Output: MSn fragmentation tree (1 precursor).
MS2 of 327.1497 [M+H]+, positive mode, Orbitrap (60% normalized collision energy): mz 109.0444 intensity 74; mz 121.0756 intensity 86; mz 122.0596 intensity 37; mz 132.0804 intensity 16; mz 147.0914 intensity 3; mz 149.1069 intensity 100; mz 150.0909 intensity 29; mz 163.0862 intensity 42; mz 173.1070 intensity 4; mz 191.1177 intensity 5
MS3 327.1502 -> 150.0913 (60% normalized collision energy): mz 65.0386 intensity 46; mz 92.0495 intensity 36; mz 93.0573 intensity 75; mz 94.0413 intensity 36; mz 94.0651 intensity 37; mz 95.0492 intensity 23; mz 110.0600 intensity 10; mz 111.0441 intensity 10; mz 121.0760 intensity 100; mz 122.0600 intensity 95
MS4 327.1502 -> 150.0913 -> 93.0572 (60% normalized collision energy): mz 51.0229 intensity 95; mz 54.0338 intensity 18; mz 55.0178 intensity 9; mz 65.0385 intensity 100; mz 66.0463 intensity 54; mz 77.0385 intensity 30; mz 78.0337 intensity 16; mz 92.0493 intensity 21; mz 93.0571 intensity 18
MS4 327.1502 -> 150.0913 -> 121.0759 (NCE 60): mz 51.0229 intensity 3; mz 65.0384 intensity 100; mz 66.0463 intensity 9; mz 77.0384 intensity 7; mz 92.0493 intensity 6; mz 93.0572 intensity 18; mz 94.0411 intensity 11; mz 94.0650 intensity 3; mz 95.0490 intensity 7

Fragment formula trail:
C19H20FN2O2+ -(C10H8FNO)-> C9H12NO+ -(C3H5O)-> C6H7N+
Formula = C19H19FN2O2
Smiles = c1(F)cccc(CC(=O)N2CCCc3c(NC(C)=O)cccc32)c1
